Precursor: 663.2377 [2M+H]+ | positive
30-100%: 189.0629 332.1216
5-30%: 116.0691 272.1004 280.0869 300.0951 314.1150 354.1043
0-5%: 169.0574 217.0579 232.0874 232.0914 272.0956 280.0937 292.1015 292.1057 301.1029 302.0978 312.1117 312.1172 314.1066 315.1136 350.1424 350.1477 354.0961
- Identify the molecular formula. C14H16F3N3O3
- Propose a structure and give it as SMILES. COC(=O)C1(NC(=O)C2CCc3[nH]nc(C(F)(F)F)c3C2)CC1
- MS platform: Bruker timsTOF Pro 2
- Which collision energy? 20/40/60 eV combined
- Collision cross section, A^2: 233.0
